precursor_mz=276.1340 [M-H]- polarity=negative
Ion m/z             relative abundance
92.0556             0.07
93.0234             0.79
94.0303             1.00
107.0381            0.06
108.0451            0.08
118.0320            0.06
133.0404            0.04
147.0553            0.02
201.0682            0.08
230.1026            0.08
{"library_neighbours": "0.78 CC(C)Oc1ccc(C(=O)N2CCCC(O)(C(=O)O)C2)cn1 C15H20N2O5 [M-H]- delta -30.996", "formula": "C14H19N3O3", "fragments": "108.0451 C6H6NO-; 94.0303 C5H4NO-; 93.0234 C5H3NO-", "groups": "amide, tertiary amine, pyridine, piperidine, morpholine", "name": "5-{6-methyl-octahydro-2H-pyrido[4,3-b][1,4]oxazine-4-carbonyl}pyridin-3-ol", "smiles": "CN1CCC2OCCN(C(=O)c3cncc(O)c3)C2C1", "instrument": "Bruker timsTOF Pro 2", "collision_energy": "60 eV", "ccs": "171.2"}
